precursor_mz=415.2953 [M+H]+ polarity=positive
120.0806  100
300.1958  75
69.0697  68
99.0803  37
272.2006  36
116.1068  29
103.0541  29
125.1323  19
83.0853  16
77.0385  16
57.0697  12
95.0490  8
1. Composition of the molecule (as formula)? C25H38N2O3
2. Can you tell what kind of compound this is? Carboxylic acids and derivatives
3. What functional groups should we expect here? amide, benzene ring
4. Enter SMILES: CC(C)C1CCC(C(=O)NC(Cc2ccccc2)C(=O)NCC2CCOCC2)CC1
5. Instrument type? Orbitrap ID-X, MSn scans merged into one pseudo-MS2
6. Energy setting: merged NCE 15/20/40/60
